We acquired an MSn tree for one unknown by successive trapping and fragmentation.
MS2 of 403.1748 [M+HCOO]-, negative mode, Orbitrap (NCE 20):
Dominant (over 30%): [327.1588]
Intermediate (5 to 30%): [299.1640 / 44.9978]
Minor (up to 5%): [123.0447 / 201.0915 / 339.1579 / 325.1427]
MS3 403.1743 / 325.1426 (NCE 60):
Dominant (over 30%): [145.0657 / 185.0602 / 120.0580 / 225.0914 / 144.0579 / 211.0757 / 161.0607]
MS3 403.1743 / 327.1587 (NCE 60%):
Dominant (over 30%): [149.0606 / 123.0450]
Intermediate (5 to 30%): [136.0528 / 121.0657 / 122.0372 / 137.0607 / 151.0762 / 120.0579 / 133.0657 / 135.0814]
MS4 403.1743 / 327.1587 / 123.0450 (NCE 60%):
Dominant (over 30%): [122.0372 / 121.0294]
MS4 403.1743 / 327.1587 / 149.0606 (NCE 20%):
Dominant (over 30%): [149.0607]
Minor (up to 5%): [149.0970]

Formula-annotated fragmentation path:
C22H27O7-, minus C2H6O3 gives C20H21O4-
C22H27O7-, minus C2H4O3 gives C20H23O4-, minus C13H16O2 gives C7H7O2-
C22H27O7-, minus C2H4O3 gives C20H23O4-, minus C11H14O2 gives C9H9O2-
{"formula": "C21H26O5", "class": "Steroids and steroid derivatives / Hydroxysteroids", "smiles": "CC12C=CC(=O)C=C1CCC1C2C(=O)CC2(C)C1CCC2(O)C(=O)CO", "name": "prednisone"}
